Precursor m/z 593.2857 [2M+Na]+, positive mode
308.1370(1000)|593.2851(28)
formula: C16H19N3O2
precursor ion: C32H38N6NaO4+
rdbe: 9
instrument: Bruker timsTOF Pro 2
collision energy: stepped 20/40/60 eV
ccs: 260.8
